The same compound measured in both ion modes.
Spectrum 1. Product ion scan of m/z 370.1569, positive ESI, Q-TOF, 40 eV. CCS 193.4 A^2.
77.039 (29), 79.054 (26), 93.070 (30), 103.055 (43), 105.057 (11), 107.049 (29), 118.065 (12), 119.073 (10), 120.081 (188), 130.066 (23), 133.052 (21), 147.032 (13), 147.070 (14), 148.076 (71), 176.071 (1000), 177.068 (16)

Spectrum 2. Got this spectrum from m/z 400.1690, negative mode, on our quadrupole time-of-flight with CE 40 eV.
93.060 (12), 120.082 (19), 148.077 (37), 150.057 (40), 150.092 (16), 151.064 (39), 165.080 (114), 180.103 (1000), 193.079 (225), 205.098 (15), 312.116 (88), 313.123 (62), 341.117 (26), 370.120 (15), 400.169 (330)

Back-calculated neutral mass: 401.1758 from 370.1569 as [M+H-CH3OH]+; 401.1763 from 400.1690 as [M-H]-.
Formula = C21H24FN3O4
Fragments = from the [M-H]- precursor, 312.116 C17H15FN3O2-, 193.079 C10H10FN2O-, 180.103 C10H14NO2-, 165.080 C9H11NO2-, 151.064 C8H9NO2-
Smiles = CCCc1c(C(=O)Nc2ccc(F)c(N3CCCC3=O)c2)[nH]c(C)c1C(=O)OC
